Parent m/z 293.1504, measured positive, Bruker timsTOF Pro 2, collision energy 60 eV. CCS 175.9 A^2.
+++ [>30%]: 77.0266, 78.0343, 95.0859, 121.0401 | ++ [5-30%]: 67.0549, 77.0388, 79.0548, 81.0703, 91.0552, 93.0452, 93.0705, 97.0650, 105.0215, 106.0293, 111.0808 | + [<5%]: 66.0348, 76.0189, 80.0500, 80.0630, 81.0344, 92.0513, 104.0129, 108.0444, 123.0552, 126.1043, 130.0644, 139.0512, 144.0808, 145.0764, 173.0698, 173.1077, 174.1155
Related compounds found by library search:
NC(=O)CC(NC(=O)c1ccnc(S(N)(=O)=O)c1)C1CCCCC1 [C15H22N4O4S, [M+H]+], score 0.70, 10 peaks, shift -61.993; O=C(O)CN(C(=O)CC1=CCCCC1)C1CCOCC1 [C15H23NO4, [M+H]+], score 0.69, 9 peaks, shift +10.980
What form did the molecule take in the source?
[M+H]+
Enter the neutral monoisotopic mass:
292.1423
Formula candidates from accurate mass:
C15H26ClFS (+1.2 ppm), C15H20N2O4 (+2.8 ppm), C9H21N6O3P (+6.3 ppm), C6H19F3N8S (+8.8 ppm); 24 CHNOPSFCl formulas within 10 ppm
Neutral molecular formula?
C15H20N2O4
Which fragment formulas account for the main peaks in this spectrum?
121.0401 C6H5N2O+; 95.0859 C7H11+; 78.0343 C5H4N+
What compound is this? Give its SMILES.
COCC1(NC(=O)c2ccnc(C(=O)O)c2)CCCCC1
